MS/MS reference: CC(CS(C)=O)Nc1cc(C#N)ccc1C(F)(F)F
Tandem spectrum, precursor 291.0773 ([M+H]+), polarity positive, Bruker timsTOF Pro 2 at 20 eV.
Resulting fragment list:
105.0374; 0.056 = C4H9OS+ | 193.0582; 0.022 | 207.0737; 0.425 | 213.0643; 0.109 = C10H8F3N2+ | 227.0800; 1.000 = C11H10F3N2+
